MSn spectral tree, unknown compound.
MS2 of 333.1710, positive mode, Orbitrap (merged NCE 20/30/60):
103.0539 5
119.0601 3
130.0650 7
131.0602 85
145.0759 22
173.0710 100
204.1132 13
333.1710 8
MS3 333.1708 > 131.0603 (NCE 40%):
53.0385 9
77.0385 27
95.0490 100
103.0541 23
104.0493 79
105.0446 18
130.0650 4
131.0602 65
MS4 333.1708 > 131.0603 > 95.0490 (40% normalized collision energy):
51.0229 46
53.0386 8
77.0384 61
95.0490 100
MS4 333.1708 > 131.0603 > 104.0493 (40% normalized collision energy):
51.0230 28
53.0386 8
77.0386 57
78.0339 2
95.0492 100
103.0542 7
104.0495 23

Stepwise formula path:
C20H21N4O+ -(C12H14N2O)-> C8H7N2+ -(CHN)-> C7H6N+
Ionization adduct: [M+H]+. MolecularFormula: C20H20N4O. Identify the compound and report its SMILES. n1[nH]c(CCC(=O)N(C)C(C)c2cccc(C#N)c2)c2ccccc12.
